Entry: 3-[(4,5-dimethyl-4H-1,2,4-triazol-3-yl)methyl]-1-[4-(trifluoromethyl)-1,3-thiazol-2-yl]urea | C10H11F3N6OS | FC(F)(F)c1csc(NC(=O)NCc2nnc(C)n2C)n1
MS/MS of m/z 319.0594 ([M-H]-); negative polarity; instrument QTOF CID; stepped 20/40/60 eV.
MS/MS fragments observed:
71.9913 3
81.9756 3 C3NS-
119.9722 3
126.9773 3 C4FN2S-
146.9835 10 C4HF2N2S-
166.9899 100 C4H2F3N2S-
319.0591 26 C10H10F3N6OS-
CCS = 168.6
